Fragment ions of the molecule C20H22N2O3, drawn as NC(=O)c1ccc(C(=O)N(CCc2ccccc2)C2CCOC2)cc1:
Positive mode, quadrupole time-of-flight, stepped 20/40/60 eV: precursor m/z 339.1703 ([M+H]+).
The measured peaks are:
75.023 23
77.039 182
79.054 177
103.018 112
103.055 133
105.070 956
120.045 32
148.040 272
339.171 999
CCS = 180.4
